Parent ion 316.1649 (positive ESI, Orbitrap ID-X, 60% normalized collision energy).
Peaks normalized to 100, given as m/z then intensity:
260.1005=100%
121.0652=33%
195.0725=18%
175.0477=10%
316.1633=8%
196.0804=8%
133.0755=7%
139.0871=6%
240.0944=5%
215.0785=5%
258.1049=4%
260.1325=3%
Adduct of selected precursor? [M+H]+. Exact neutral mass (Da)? 315.1583. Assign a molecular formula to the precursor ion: C17H22N3O3+. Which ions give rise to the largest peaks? 133.0755 C8H9N2+. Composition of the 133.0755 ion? C8H9N2+. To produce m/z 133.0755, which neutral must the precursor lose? C9H13NO3. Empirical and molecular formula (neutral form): C17H21N3O3. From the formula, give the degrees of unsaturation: 9. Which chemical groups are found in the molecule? amide, methoxy, benzene ring, pyrimidine. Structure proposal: COc1ccc(CNC(=O)Cn2cnc(C(C)C)cc2=O)cc1.
